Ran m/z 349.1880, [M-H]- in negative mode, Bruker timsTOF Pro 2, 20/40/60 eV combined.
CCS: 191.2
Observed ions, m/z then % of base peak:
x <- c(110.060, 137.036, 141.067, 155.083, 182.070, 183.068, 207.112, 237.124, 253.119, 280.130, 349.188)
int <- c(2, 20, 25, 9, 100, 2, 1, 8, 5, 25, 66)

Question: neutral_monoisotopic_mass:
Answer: 350.1954
Question: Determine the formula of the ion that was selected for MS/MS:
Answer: C17H25N4O4-
Question: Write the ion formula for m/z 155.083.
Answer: C7H11N2O2-
Question: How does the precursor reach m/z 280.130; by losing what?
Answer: C4H7N
Question: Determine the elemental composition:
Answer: C17H26N4O4
Question: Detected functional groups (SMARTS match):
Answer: amide; lactam
Question: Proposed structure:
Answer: CC(C)c1noc(C(NC(=O)CN2CCCC2=O)C2CCOCC2)n1
